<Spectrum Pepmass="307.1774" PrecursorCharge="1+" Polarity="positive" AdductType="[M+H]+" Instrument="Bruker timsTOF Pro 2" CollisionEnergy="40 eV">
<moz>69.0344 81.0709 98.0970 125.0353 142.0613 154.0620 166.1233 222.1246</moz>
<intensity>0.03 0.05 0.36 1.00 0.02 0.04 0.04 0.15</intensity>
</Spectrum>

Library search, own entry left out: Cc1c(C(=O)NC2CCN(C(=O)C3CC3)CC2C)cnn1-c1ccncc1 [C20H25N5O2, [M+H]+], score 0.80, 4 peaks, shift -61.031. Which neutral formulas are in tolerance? C15H22N4O3 (+3.0 ppm), C10H22F4N4O2 (+7.3 ppm), C10H20F2N8O (-8.8 ppm); 16 CHNOPSFCl formulas within 10 ppm. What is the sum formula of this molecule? C15H22N4O3. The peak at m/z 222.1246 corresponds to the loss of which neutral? C4H7NO. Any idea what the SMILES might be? COc1cc(C(=O)N2CCCCC(NC(=O)C3CC3)C2)n[nH]1.
